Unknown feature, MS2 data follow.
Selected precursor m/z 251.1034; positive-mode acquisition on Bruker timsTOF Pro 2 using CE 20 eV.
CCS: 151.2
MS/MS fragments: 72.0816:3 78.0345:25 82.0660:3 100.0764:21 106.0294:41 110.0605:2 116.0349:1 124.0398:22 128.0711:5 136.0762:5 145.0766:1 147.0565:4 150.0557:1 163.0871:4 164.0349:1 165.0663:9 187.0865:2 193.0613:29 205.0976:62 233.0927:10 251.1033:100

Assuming [M+H]+, subtracting the adduct gives 251.1034 - 1.0073 = 250.0961 Da for the neutral.
Searched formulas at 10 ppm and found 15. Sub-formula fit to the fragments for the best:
C12H14N2O4 +3.1 ppm, 100%
C7H15ClN6O2 +6.5 ppm, 63%
C10H11FN6O -6.9 ppm, 69%
C7H14F4N2O3 +8.3 ppm, 42%
The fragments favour C12H14N2O4 (+3.1 ppm; RDBE 7).
Identify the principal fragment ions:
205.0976 C11H13N2O2+, loss of formic acid (or H2O + CO) (CH2O2)
193.0613 C9H9N2O3+, loss of C3H6O
124.0398 C6H6NO2+, loss of C6H9NO2
106.0294 C6H4NO+, loss of C6H11NO3
78.0345 C5H4N+, loss of C7H11NO4
Substructure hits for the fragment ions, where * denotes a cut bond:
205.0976 *C1CN(C(=O)c2ccccn2)CC(C)O1
193.0613 *C(CN(*)C(=O)c1ccccn1)C(=O)O
106.0294 *C(=O)c1ccccn1
78.0345 *c1ccccn1
Final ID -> CC1CN(C(=O)c2ccccn2)CC(C(=O)O)O1 | C12H14N2O4
